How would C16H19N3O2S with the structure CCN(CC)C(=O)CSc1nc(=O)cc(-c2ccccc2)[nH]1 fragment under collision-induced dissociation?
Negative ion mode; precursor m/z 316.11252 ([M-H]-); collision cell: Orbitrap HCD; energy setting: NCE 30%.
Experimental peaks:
# M/Z	Abund	annotation
169.04107	16	C10H5N2O-
175.02262	10
215.02894	18	C11H7N2OS-
216.03662	14	C11H8N2OS-
243.02376	100	C12H7N2O2S-
316.11267	6	C16H18N3O2S-
